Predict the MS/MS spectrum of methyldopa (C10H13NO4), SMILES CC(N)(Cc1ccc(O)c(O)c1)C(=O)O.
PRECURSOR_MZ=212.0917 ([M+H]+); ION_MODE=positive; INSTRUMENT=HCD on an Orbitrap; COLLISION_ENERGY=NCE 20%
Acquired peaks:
strong (>30%): 139.0390 166.0864 [C9H12NO2+]
medium (5-30%): 151.0754 [C9H11O2+] 195.0653 [C10H11O4+] 212.0919 [C10H14NO4+]
weak (<5%): 123.0441 [C7H7O2+] 149.0599 [C9H9O2+] 177.0547 [C10H9O3+]
